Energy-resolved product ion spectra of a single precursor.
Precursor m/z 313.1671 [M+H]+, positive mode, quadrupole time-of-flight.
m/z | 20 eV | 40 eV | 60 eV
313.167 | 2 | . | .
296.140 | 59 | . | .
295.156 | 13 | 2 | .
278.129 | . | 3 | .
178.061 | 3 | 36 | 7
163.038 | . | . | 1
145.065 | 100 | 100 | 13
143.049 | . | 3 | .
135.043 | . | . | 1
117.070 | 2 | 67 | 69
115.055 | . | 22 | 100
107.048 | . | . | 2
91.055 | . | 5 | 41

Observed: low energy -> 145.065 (C10H9O+) base peak; high energy -> 115.055 (C9H7+) base peak.
Assign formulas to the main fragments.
296.140 C17H18N3O2+; 295.156 C17H19N4O+; 178.061 C8H8N3O2+; 145.065 C10H9O+; 117.070 C9H9+; 115.055 C9H7+; 91.055 C7H7+
Candidate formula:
C17H20N4O2
SMILES:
CC(C)c1n[nH]c(C(N)=O)c1NC(=O)c1cccc2c1CCC2
